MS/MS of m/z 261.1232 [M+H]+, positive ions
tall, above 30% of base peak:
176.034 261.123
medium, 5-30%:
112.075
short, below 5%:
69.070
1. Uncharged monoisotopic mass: 260.1161
2. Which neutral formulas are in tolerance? C14H16N2O3 (-0.6 ppm), C11H20ClF3O (+1.7 ppm), C10H20F3O2P (+2.4 ppm), C9H17ClN6O (+2.6 ppm), C9H19F3N2OS (-4.2 ppm); 10 CHNOPSFCl formulas within 5 ppm
3. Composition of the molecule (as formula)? C14H16N2O3
4. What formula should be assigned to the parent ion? C14H17N2O3+
5. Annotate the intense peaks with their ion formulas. 176.034 C9H6NO3+, 112.075 C6H10NO+
6. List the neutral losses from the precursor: C5H11N (piperidine) to 176.034
7. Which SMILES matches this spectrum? O=C1COc2ccc(C(=O)N3CCCCC3)cc2N1
8. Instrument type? Orbitrap ID-X
9. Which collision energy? NCE 20%
